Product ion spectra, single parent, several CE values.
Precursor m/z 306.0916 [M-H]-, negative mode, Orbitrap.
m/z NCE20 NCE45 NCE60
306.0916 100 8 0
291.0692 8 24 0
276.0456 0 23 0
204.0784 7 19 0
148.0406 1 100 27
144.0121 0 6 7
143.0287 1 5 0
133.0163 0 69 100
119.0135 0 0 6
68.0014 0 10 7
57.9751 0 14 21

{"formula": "C14H17N3O3S", "smiles": "COc1ccc(C=NNC2=NC(=O)C(C)(C)S2)cc1OC"}
